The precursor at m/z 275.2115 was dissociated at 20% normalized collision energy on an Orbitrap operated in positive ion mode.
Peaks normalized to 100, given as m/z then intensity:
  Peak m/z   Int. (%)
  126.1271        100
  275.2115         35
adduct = [M+H]+
formula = C17H26N2O
class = Organic acids and derivatives > Carboxylic acids and derivatives > Amino acids, peptides, and analogues
groups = amide; tertiary amine; benzene ring; piperidine
name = Ropivacaine
smiles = CCCN1CCCCC1C(=O)Nc1c(C)cccc1C
